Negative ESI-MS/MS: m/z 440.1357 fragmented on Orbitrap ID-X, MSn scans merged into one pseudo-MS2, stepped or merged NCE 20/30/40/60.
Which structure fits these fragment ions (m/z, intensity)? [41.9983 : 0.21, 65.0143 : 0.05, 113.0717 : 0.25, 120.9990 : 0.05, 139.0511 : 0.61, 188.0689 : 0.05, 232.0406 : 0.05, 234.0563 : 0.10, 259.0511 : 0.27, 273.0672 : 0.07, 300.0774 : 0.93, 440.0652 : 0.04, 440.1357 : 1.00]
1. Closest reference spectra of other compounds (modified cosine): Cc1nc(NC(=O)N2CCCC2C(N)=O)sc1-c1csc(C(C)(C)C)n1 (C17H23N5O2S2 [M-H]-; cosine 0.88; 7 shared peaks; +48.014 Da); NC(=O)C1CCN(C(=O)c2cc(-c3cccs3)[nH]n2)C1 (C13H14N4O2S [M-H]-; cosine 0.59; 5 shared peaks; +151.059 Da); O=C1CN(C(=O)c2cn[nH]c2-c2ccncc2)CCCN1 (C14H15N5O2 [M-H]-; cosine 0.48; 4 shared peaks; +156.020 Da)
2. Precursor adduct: [M-H]-
3. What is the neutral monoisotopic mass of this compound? 441.1446
4. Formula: C19H22F3N5O2S
5. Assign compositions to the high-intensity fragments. 188.0689 C9H9F3N-, 139.0511 C6H7N2O2-, 113.0717 C5H9N2O-, 65.0143 C3HN2-, 41.9983 CNO-
6. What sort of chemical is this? Amino acids, peptides, and analogues
7. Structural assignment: Cc1nc(NC(=O)N2CCCC2C(N)=O)sc1-c1ccnc(C(C)(C)C(F)(F)F)c1
8. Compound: alpelisib
